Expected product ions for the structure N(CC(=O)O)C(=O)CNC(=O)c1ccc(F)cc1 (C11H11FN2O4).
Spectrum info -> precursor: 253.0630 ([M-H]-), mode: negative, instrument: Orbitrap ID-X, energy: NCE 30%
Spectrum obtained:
peaks = [(41.998,12,"CNO-"),(74.024,51,"C2H4NO2-"),(85.040,16,"C3H5N2O-"),(95.030,28,"C6H4F-"),(113.035,100,"C4H5N2O2-"),(134.041,19,"C8H5FN-"),(138.035,5),(139.019,10),(150.035,10),(152.051,45),(178.030,91,"C9H5FNO2-"),(191.062,5,"C10H8FN2O-"),(209.072,36,"C10H10FN2O2-"),(253.062,4,"C11H10FN2O4-")]
